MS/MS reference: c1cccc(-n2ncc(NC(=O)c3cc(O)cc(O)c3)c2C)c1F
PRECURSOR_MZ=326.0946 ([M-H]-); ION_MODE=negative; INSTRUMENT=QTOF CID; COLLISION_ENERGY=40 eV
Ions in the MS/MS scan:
mz = 109.030 109.033 110.043 116.051 116.053 148.049 162.019 179.053 183.009 183.017 209.077 235.087 263.047 264.042 284.083
norm. int. = 100 36 13 11 15 8 12 3 23 13 11 10 11 23 28
label = [C6H5O2-] - - - - - - - - - - - - - [C15H11FN3O2-]
Ion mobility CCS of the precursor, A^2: 189.8
